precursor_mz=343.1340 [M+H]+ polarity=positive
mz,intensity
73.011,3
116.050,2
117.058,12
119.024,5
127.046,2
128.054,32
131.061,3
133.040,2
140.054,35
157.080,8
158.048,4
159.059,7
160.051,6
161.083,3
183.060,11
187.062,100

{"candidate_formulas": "C12H20F6O4 (+0.4 ppm), C16H18N6OS (+1.3 ppm), C15H22F4O2S (-2.7 ppm), C18H24F2S2 (-5.9 ppm), C8H17ClF2N10O (+7.0 ppm); 73 CHNOPSFCl formulas within 10 ppm", "formula": "C16H18N6OS", "smiles": "Cc1cnc(C(C)CNC(=O)Nc2ccc(-n3cccn3)nc2)s1", "instrument": "Bruker timsTOF Pro 2", "collision_energy": "40 eV", "ccs": "185.9"}
